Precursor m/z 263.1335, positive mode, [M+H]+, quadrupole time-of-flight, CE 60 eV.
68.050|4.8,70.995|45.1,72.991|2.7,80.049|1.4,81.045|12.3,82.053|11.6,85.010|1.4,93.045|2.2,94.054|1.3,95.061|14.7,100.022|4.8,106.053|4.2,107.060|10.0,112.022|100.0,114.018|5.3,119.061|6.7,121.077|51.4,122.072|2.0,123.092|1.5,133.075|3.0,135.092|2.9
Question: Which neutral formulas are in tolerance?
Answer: C7H17F3N4O3 (+3.6 ppm), C13H18N4S (+3.8 ppm), C12H20ClFN2O (+5.4 ppm), C15H16F2N2 (-7.4 ppm), C10H22N4S2 (-9.0 ppm); 14 CHNOPSFCl formulas within 10 ppm
Question: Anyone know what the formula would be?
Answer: C13H18N4S
Question: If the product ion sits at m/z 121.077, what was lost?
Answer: C6H10N2S
Question: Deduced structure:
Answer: Cc1ncc(CNCC2CCc3nccn3C2)s1
